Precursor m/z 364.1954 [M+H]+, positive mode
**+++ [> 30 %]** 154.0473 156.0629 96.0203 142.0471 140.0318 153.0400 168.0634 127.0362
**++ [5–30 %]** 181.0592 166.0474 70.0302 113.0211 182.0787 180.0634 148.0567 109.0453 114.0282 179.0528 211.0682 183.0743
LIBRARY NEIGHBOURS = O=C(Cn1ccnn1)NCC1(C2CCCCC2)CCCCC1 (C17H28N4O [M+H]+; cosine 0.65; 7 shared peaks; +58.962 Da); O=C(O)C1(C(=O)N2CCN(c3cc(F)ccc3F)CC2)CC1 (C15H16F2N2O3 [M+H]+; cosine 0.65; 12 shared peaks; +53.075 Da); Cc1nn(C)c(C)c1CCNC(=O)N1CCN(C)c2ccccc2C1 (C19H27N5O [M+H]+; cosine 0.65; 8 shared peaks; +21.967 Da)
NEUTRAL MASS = 363.1871
CANDIDATE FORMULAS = C18H23F2N5O (+2.9 ppm), C16H29NO8 (-3.3 ppm), C14H28F3NO6 (+3.4 ppm), C20H26FNO4 (+9.7 ppm); 37 CHNOPSFCl formulas within 10 ppm
FORMULA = C18H23F2N5O
FRAGMENTS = 168.0634 C9H8F2N+, 156.0629 C8H8F2N+, 154.0473 C8H6F2N+, 153.0400 C8H5F2N+, 142.0471 C7H6F2N+, 140.0318 C7H4F2N+, 127.0362 C7H5F2+, 96.0203 C3H2N3O+
SMILES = CC(C)(C)n1cc(C(=O)N2CCCN(c3ccc(F)c(F)c3)CC2)nn1
INSTRUMENT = Bruker timsTOF Pro 2
COLLISION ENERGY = 60 eV
CCS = 185.0
